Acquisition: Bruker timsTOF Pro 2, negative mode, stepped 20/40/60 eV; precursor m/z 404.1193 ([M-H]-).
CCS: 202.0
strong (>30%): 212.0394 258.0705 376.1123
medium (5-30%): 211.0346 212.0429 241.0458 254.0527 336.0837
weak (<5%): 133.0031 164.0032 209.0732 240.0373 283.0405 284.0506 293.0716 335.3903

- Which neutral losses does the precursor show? N2 (nitrogen) to 376.1123
- Give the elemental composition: C21H19N5O2S
- Elucidated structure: s1c(Cc2ccccc2)cn2c(=O)c(C(=O)NCCC3(CCC#C)N=N3)cnc12
